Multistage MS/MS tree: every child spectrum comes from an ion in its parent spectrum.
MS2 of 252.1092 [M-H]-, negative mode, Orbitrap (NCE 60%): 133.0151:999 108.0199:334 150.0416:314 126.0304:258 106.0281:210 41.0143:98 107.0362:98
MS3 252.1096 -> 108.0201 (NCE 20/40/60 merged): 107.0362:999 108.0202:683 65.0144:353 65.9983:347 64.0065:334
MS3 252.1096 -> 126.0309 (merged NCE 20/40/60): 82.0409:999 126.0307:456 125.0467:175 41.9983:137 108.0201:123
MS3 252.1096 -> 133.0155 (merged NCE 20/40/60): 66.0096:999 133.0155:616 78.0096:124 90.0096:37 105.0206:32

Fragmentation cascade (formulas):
C10H14N5O3- -(C5H13NO2)-> C5HN4O-
Q: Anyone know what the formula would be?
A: C10H15N5O3
Q: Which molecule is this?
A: Omaciclovir
Q: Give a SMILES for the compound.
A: Nc1nc(=O)c2ncn(CC(CO)CCO)c2[nH]1
